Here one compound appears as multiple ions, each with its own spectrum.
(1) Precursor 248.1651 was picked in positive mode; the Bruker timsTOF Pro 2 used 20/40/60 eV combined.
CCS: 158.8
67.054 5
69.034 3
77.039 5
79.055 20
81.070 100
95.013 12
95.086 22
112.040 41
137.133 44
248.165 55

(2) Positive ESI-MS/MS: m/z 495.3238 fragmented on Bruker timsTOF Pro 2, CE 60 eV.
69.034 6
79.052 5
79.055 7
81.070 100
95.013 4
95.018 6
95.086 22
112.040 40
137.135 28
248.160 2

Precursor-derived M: 247.1578 from 248.1651 as [M+H]+, 247.1583 from 495.3238 as [2M+H]+.
Q: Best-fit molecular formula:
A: C15H21NO2
Q: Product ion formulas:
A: from the [2M+H]+ precursor, 112.040 C5H6NO2+; 95.086 C7H11+; 81.070 C6H9+; 79.055 C6H7+; 69.034 C4H5O+
Q: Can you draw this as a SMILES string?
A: C1C2CCC(C)(C1NC(=O)c1ccoc1)C2(C)C
